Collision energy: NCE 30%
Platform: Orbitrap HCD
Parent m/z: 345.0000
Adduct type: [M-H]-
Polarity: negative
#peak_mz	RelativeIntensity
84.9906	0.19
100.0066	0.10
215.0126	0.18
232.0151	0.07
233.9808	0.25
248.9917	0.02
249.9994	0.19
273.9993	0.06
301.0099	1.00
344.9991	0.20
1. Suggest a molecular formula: C12H6ClF3N4O3
2. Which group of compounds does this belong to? Organoheterocyclic compounds / Benzimidazoles
3. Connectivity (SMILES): O=C(O)c1cnn(-c2nc3cc(OC(F)(F)F)c(Cl)cc3[nH]2)c1
